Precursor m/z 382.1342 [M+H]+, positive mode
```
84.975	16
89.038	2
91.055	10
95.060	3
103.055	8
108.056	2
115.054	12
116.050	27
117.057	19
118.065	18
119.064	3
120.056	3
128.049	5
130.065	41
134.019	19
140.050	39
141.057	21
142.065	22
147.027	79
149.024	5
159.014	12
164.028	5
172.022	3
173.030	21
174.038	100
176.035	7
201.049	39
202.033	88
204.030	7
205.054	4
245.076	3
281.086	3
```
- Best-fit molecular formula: C19H19N5O2S
- Precursor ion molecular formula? C19H20N5O2S+
- Assign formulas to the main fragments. 202.033 C11H8NOS+; 201.049 C11H9N2S+; 174.038 C10H8NS+; 173.030 C10H7NS+; 159.014 C9H5NS+
- Structure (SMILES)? Cc1ccccc1-c1nc(C(=O)N2CCN(c3cnn(C)c3)C(=O)C2)cs1
- Molecule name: 1-(1-methyl-1H-pyrazol-4-yl)-4-[2-(2-methylphenyl)-1,3-thiazole-4-carbonyl]piperazin-2-one
- Instrument: Bruker timsTOF Pro 2
- Energy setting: 60 eV
- CCS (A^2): 193.3
